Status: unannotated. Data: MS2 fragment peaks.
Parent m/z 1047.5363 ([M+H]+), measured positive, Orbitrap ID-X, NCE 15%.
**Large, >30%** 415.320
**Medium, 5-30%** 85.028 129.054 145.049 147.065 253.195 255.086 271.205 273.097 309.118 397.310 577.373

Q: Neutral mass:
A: 1046.5298
Q: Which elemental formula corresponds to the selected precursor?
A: C51H83O22+
Q: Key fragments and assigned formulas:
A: 577.373 C33H53O8+; 147.065 C6H11O4+; 129.054 C6H9O3+
Q: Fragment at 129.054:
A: C6H9O3+
Q: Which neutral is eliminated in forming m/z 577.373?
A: C18H30O14
Q: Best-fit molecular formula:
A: C51H82O22
Q: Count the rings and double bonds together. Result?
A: 11
Q: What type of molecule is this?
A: Lipids and lipid-like molecules / Steroids and steroid derivatives
Q: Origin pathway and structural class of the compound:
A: Terpenoids / Steroids / Furostane steroids
Q: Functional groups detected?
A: alcohol; glycoside; steroid-type tetracycle
Q: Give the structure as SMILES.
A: CC1=C(CCC(C)COC2OC(CO)C(O)C(O)C2O)OC2CC3C4CC=C5CC(OC6OC(CO)C(O)C(OC7OC(CO)C(O)C(O)C7O)C6OC6OC(C)C(O)C(O)C6O)CCC5(C)C4CCC3(C)C12
Q: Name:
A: Pseudoprotogracillin
Q: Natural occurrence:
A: Dioscorea futschauensis
